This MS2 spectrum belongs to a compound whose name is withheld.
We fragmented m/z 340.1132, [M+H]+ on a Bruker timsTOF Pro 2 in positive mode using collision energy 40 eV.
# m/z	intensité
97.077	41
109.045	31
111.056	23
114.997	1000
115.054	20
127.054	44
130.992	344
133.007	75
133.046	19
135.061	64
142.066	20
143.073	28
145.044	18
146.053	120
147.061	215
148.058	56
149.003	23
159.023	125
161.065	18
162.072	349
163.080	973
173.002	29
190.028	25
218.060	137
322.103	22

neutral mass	339.1053
precursor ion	C15H19FN3O3S+
fragments	162.072 C10H9FN+, 130.992 C3H3N2O2S+, 114.997 C3H3N2OS+
diagnostic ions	109.045 = fluorobenzyl
formula	C15H18FN3O3S
rdbe	8
groups	alcohol; sulfonamide; benzene ring; pyrrolidine; pyrazole; aryl fluoride
smiles	CCn1nccc1S(=O)(=O)N1CC(O)CC1c1ccc(F)cc1
